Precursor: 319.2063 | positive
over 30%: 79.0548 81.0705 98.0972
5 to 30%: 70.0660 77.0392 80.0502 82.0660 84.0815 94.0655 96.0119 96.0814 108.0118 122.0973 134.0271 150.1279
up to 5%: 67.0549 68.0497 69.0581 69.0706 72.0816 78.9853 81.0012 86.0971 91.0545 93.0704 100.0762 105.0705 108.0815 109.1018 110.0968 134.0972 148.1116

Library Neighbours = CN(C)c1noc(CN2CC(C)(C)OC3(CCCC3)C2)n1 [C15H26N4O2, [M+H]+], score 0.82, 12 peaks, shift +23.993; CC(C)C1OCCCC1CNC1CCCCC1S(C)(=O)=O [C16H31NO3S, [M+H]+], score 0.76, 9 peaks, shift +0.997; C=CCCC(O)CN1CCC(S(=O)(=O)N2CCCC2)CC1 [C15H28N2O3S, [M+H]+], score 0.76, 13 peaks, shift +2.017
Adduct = [M+H]+
Formula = C15H30N2O3S
Smiles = CC1(C)CC(NCC2CCCC2NS(C)(=O)=O)C(C)(C)O1
Instrument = Bruker timsTOF Pro 2
Collision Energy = 60 eV
Ccs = 175.9
